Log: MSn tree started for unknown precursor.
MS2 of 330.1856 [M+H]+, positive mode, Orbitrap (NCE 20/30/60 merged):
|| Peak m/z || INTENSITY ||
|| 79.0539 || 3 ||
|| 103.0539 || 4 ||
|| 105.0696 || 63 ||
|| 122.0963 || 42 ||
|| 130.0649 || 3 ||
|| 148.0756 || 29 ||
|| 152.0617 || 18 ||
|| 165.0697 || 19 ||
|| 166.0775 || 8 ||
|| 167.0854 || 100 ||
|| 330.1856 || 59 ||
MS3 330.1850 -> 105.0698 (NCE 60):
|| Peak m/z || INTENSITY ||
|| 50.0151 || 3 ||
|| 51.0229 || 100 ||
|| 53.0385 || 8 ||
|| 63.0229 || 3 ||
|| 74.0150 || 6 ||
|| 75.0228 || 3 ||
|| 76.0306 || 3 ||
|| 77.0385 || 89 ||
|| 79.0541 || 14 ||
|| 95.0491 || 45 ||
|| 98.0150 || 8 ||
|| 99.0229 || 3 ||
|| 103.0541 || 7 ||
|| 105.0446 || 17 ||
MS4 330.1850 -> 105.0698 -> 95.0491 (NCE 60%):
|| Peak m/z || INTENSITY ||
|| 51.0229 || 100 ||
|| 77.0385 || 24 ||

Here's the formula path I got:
C23H24NO+ -(C15H15NO)-> C8H9+
Which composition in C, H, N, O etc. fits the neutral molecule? C23H23NO
Substance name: 3,3-diphenyl-N-(2-phenylethyl)propanamide
Annotated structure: O=C(CC(c1ccccc1)c1ccccc1)NCCc1ccccc1
